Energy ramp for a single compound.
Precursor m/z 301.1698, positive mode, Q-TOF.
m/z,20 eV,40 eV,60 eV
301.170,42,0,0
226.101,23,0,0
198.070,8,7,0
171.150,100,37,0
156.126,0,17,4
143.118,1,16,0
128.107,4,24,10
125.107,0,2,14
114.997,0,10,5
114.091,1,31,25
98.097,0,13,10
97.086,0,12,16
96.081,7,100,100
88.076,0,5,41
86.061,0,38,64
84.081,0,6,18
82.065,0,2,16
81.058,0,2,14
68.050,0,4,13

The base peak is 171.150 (C9H19N2O+) when the collision energy is low and 96.081 (C6H10N+) when it is high.
- Adduct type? [M+H]+
- What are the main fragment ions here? 226.101 C10H16N3OS+; 171.150 C9H19N2O+; 156.126 C8H16N2O+; 143.118 C7H15N2O+; 128.107 C7H14NO+; 125.107 C7H13N2+; 114.091 C6H12NO+; 98.097 C6H12N+
- Molecular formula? C13H24N4O2S
- Structure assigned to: 2-{[(2R,3R)-1-[(5-ethoxy-1,3,4-thiadiazol-2-yl)methyl]-2-methylpyrrolidin-3-yl](methyl)amino}ethan-1-ol
- Assigned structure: C1CC(N(C)CCO)C(C)N1Cc1nnc(OCC)s1
